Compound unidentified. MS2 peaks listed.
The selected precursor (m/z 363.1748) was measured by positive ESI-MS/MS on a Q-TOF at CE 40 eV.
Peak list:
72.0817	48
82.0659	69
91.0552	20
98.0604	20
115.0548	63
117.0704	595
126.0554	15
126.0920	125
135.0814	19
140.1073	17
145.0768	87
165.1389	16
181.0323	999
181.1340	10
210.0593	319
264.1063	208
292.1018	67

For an [M+H]+ ion, the uncharged species has mass 363.1748 - 1.0073 = 362.1675 Da.
formula_candidates=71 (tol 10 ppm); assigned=C19H26N2O3S; error=+3.1 ppm; rdbe=8
Given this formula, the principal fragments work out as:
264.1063 C14H18NO2S+, loss of C5H9NO
210.0593 C10H12NO2S+, loss of C9H15NO
181.0323 C9H9O2S+, loss of C10H18N2O
126.0920 C7H12NO+, loss of C12H15NO2S
117.0704 C9H9+, loss of C10H18N2O3S
The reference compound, O=C(C1CCN(S(=O)(=O)c2ccc3c(c2)CCC3)CC1)N1CCCC1, has the formula C19H26N2O3S.
